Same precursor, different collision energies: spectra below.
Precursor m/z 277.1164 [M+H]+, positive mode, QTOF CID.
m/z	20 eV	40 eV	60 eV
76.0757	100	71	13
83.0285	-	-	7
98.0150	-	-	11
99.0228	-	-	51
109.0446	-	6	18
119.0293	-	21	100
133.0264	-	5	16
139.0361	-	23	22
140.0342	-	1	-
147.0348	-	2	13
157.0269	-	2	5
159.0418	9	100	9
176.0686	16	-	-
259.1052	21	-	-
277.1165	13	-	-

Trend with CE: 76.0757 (C3H10NO+) dominant early, 119.0293 (C8H4F+) dominant late.
Fragment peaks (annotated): 259.1052 C12H14F3N2O+; 176.0686 C8H9F3N+; 159.0418 C8H6F3+; 133.0264 C6H4F3+; 119.0293 C8H4F+; 109.0446 C7H6F+; 76.0757 C3H10NO+. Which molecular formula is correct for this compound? C12H15F3N2O2. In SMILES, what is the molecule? O=C(NCCCO)NCCc1cc(F)c(F)c(F)c1.
